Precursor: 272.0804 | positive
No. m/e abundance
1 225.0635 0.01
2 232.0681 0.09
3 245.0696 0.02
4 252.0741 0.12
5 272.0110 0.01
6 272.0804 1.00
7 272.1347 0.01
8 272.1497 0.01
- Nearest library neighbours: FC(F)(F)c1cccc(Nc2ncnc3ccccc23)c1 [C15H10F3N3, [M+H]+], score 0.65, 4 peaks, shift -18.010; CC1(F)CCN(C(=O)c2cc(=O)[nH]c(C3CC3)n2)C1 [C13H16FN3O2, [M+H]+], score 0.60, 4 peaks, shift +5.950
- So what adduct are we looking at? [M+H]+
- Candidate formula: C12H9F4N3
- Neutral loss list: FH (hydrogen fluoride) to 252.0741
- Connectivity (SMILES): Fc1ccc2ncnc(NC3CC3C(F)(F)F)c2c1
- Proper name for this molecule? 6-fluoro-N-[(1R,2R)-2-(trifluoromethyl)cyclopropyl]quinazolin-4-amine
- Instrument: Orbitrap ID-X
- Collision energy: NCE 20
